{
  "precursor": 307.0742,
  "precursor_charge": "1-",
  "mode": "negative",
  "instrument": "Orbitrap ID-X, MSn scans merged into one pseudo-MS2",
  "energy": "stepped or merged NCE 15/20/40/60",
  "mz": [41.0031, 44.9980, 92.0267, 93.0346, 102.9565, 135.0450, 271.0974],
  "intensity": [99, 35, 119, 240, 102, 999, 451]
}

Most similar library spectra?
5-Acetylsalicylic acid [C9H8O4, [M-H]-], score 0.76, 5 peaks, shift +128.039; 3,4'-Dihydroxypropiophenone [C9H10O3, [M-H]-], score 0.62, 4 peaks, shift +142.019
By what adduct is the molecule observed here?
[M+Cl]-
Exact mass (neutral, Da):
272.1049
Give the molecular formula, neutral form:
C16H16O4
Assign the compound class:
Phenylpropanoids and polyketides > Linear 1,3-diarylpropanoids
Natural-product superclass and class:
Shikimates and Phenylpropanoids / Flavonoids / Chalcones
In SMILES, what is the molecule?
COc1cc(O)ccc1CCC(=O)c1ccc(O)cc1
Give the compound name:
Loureirin C
Source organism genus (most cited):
Dracaena
